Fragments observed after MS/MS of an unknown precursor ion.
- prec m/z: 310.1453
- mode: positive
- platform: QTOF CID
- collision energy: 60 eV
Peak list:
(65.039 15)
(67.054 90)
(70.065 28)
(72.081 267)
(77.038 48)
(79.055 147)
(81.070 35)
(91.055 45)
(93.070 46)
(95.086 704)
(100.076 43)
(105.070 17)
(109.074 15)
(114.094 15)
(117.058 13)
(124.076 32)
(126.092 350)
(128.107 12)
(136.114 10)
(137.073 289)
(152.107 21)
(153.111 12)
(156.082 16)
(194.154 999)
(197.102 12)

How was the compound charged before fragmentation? [M+Na]+
Assign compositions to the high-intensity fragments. 194.154 C12H20NO+; 126.092 C7H12NO+; 95.086 C7H11+; 93.070 C7H9+; 79.055 C6H7+; 77.038 C6H5+; 72.081 C4H10N+; 67.054 C5H7+
Label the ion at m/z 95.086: C7H11+
Determine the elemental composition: C14H25NO3S
Rings/DBs: 3
What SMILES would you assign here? CCS(=O)(=O)CC(C)N(C)C(=O)C1CC2CCC1C2
